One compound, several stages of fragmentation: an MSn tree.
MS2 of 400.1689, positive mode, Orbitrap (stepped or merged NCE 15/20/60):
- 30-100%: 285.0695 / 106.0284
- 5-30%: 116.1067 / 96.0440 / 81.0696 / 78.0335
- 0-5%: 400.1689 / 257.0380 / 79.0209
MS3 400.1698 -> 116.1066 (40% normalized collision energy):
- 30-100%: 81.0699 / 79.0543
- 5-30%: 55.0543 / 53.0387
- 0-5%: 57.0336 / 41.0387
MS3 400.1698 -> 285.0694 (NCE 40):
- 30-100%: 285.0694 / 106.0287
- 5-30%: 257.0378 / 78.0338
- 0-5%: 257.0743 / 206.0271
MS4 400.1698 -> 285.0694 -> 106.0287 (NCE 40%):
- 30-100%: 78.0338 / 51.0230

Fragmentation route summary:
C21H26N3O3S+ -(C15H12N2O2S)-> C6H14NO+
C21H26N3O3S+ -(C6H13NO)-> C15H13N2O2S+ -(C9H9NOS)-> C6H4NO+
- What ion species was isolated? [M+H]+
- Predicted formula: C21H25N3O3S
- Identify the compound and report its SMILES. O=C(Nc1sc2c(c1C(=O)NC1CCC(O)CC1)CCCC2)c1cccnc1
